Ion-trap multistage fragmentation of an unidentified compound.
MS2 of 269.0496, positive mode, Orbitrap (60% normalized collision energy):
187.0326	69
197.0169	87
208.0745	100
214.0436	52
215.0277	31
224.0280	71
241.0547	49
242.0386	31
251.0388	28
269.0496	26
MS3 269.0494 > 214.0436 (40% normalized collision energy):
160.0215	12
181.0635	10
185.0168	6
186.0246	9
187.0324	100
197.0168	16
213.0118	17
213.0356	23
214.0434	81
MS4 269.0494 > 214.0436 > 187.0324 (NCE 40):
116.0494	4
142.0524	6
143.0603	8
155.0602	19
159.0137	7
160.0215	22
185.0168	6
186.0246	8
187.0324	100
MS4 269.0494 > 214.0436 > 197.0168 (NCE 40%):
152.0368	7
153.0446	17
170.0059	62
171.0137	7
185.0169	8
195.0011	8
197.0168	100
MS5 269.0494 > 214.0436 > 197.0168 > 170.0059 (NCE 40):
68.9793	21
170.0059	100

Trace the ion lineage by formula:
C13H9N4OS+ -(C2HNO)-> C11H8N3S+ -(CHN)-> C10H7N2S+
C13H9N4OS+ -(C2HNO)-> C11H8N3S+ -(H3N)-> C11H5N2S+ -(CHN)-> C10H4NS+
1. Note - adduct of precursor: [M+H]+
2. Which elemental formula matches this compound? C13H8N4OS
3. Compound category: Benzothiazoles
4. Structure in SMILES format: O=C1Nc2ccc3ncsc3c2C1=Cc1cnc[nH]1
